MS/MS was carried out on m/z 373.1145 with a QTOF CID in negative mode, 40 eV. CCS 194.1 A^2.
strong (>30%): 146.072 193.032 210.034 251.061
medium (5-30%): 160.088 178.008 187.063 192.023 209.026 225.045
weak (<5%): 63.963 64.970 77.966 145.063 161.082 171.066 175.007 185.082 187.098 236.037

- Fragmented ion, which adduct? [M-H]-
- Based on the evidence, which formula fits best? C18H19FN4O2S
- Which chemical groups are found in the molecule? sulfonamide, benzene ring, pyridine, pyrazole, aryl fluoride
- Candidate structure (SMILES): Cc1nn(C)c2ncc(S(=O)(=O)NC3CC(c4cccc(F)c4)C3)cc12
